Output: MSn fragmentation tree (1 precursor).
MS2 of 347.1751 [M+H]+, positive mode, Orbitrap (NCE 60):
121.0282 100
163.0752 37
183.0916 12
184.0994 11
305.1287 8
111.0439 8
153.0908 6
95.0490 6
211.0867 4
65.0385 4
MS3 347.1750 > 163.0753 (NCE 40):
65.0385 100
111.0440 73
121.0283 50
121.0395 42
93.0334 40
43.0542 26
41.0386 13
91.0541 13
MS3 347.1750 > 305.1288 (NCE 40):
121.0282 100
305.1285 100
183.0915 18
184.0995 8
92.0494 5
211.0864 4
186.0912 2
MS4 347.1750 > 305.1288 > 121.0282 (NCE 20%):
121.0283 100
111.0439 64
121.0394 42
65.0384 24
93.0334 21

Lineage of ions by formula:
C22H23N2O2+ -(C12H12N2)-> C10H11O2+
C22H23N2O2+ -(C3H6)-> C19H17N2O2+ -(C12H12N2)-> C7H5O2+
Candidate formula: C22H22N2O2. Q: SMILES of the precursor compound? CCCOc1cccc(C(=O)Nc2ccc(Cc3ccncc3)cc2)c1.
